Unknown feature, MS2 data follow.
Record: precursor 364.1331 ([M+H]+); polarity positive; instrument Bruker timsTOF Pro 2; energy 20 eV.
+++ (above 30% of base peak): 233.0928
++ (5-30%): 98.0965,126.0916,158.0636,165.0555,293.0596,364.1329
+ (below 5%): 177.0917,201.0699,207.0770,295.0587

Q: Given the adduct [M+H]+, what is the neutral mass? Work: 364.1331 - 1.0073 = 363.1258 Da.
Mass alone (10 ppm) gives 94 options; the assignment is C17H21N3O4S, error +1.5 ppm, RDBE 9.
Fragments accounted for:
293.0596 C13H13N2O4S+, loss of pyrrolidine (C4H9N)
158.0636 C7H12NOS+, loss of C10H10N2O3
126.0916 C7H12NO+, loss of C10H10N2O3S
98.0965 C6H12N+, loss of C11H10N2O4S
Here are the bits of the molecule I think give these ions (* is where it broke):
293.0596 *C(=O)C(C)Sc1nnc(-c2cc(OC)cc(OC)c2)o1
158.0636 *SC(C)C(=O)N1CCCC1
126.0916 *C(C)C(=O)N1CCCC1
What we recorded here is 2-{[5-(3,5-dimethoxyphenyl)-1,3,4-oxadiazol-2-yl]sulfanyl}-1-(pyrrolidin-1-yl)propan-1-one, with formula C17H21N3O4S and SMILES C1CCCN1C(=O)C(C)Sc1nnc(-c2cc(OC)cc(OC)c2)o1.
